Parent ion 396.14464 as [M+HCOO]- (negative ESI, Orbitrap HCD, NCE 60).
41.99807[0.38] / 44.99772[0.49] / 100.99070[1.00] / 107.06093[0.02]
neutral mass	351.1462
formula	C16H22ClN5O2
fragments	100.99070 C3H2ClN2-, 41.99807 CNO-
diagnostic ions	41.99807 = cyanate
groups	amide; alcohol; pyrazole; aryl chloride
smiles	Cc1cc(CC(=O)NC2CC(Cn3cc(Cl)cn3)CC2O)n(C)n1
